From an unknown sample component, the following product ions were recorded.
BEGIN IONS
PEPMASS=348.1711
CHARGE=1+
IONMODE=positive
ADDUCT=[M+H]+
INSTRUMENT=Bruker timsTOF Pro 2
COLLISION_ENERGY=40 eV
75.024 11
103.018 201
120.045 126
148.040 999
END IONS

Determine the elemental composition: C21H21N3O2
Elucidated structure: NC(=O)c1ccc(C(=O)N2CCC(c3cc4ccccc4[nH]3)CC2)cc1
